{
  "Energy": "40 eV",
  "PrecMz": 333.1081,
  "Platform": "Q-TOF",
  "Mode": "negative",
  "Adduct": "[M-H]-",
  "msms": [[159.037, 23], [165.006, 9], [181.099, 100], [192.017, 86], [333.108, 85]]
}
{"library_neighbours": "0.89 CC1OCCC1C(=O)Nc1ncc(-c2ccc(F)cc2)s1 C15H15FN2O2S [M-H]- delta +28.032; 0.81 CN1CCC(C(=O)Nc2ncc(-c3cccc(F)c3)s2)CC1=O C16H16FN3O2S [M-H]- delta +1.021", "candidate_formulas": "C9H21ClF2N6OS (-0.1 ppm), C17H19FN2O2S (+0.7 ppm), C10H19FN8S2 (-1.3 ppm), C10H16F2N8OS (+5.4 ppm); 74 CHNOPSFCl formulas within 10 ppm", "formula": "C17H19FN2O2S", "fragments": "192.017 C9H5FN2S-", "smiles": "CCC1(C(=O)Nc2ncc(-c3cccc(F)c3)s2)CCOCC1"}
